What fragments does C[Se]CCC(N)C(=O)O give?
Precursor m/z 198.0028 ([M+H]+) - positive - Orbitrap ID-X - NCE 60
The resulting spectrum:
S, > 30 %: 56.049 [C3H6N+]; 108.955 [C2H5Se+]
M, 5–30 %: 74.023 [C2H4NO2+]; 82.939 [H3Se+]; 92.924 [CHSe+]; 94.939 [CH3Se+]; 106.939 [C2H3Se+]
W, ≤ 5 %: 53.038; 93.931 [CH2Se+]; 134.971 [C4H7Se+]
